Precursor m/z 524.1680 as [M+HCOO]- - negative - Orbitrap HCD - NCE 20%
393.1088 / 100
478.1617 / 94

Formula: C23H25ClF3N5O
Precursor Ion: C24H26ClF3N5O3-
Neutral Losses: CH2O2 (formic acid from the adduct) to 478.1617
Rdbe: 12
Smiles: O=C(NC(C)C)N1CCC(N=C2Nc3cc(F)ccc3N(CC(F)F)c3ccc(Cl)cc32)C1
Name: NVS-PAK1-1
